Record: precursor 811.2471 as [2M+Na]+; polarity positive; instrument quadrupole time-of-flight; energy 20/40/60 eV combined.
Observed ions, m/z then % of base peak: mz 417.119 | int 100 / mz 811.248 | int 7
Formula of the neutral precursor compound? C15H21F3N4O3S.
